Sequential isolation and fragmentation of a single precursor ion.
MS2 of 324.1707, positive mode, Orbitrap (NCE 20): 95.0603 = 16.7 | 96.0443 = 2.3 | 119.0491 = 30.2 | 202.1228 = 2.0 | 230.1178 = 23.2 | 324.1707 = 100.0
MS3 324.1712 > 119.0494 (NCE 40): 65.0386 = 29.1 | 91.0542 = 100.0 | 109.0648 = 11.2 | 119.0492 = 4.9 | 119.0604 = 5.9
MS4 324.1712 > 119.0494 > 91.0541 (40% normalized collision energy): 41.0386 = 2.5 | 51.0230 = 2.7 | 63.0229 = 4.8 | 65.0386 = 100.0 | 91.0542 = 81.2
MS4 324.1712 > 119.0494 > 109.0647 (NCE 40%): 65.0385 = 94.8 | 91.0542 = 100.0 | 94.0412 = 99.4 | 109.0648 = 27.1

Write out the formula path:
C19H22N3O2+ -(C11H15N3O)-> C8H7O+ -(CO)-> C7H7+
Name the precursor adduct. [M+H]+
Top-ranked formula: C19H21N3O2
Compound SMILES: c1cc(C(=O)N2CCCC(C(=O)Nc3ccncc3)C2)ccc1C
